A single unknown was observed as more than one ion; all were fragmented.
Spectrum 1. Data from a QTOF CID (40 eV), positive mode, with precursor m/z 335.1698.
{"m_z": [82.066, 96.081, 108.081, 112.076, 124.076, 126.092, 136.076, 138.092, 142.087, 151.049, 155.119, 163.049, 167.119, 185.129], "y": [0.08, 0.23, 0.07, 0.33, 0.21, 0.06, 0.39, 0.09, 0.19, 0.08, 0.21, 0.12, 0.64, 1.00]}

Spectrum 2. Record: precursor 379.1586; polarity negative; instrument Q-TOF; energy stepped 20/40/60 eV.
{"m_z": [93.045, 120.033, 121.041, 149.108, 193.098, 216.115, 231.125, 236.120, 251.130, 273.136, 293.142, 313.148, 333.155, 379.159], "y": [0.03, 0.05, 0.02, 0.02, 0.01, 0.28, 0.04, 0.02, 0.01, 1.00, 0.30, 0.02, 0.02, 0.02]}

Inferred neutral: 334.1625 from 335.1698 as [M+H]+, 334.1604 from 379.1586 as [M+HCOO]-
From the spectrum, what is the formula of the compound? C14H21F3N4O2
For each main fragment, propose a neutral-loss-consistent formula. from the [M+HCOO]- precursor, 293.142 C14H18FN4O2-, 273.136 C14H17N4O2-, 231.125 C12H15N4O-, 216.115 C12H14N3O-
Canonical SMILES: CNC(=O)CC1(O)CCCN(Cc2nccn2CC(F)(F)F)C1
